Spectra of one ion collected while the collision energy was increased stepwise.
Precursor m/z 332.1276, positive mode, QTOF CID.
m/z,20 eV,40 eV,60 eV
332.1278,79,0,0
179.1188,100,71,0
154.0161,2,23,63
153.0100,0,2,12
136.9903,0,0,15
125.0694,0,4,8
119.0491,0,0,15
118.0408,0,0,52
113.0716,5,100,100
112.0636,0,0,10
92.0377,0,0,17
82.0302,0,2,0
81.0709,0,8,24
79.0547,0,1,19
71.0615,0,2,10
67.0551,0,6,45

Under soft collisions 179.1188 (C10H15N2O+) leads; under hard collisions 113.0716 (C5H9N2O+) leads.
Adduct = [M+H]+
Fragments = 179.1188 C10H15N2O+, 154.0161 C6H5ClN3+, 136.9903 C6H2ClN2+, 118.0408 C6H4N3+, 113.0716 C5H9N2O+, 92.0377 C5H4N2+, 81.0709 C6H9+, 79.0547 C6H7+
Formula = C16H18ClN5O
Name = 5-chloro-6-{[(1S,3R)-3-[(5-ethyl-1,3,4-oxadiazol-2-yl)methyl]cyclopentyl]amino}pyridine-3-carbonitrile
Smiles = CCc1nnc(CC2CCC(Nc3ncc(C#N)cc3Cl)C2)o1
